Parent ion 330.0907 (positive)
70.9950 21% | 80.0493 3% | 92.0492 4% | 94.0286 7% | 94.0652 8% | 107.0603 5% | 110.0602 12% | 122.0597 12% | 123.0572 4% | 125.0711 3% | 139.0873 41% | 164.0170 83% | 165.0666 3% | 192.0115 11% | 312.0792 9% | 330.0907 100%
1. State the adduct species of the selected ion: [M+H]+
2. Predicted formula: C16H15N3O3S
3. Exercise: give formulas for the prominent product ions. 312.0792 C16H14N3O2S+, 192.0115 C9H6NO2S+, 164.0170 C8H6NOS+, 139.0873 C7H11N2O+, 122.0597 C7H8NO+, 110.0602 C6H8NO+, 94.0652 C6H8N+, 94.0286 C5H4NO+
4. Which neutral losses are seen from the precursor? H2O (water) to 312.0792
5. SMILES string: COc1cc(CNC(=O)Cc2csc(-c3ccoc3)n2)ccn1
6. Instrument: Bruker timsTOF Pro 2
7. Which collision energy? stepped 20/40/60 eV
8. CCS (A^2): 181.0
